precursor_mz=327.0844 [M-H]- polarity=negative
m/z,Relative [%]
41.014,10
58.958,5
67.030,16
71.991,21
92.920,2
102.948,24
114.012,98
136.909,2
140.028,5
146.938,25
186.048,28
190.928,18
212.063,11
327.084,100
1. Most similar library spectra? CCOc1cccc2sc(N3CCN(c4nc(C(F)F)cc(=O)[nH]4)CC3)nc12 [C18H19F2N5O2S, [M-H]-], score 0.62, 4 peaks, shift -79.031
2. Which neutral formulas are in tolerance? C12H14F2N6OS (-0.3 ppm), C16H15F3O4 (-1.7 ppm), C8H18Cl2N8O2 (-4.0 ppm), C13H15F2N4O2P (+4.9 ppm); 37 CHNOPSFCl formulas within 5 ppm
3. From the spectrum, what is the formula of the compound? C12H14F2N6OS
4. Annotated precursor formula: C12H13F2N6OS-
5. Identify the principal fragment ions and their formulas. 114.012 C3H4N3S-, 67.030 C3H3N2-
6. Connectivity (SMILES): Cc1nsc(N2CCN(c3nc(C(F)F)cc(=O)[nH]3)CC2)n1
7. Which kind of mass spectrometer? Orbitrap ID-X
8. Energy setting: NCE 20/30/45/60 merged
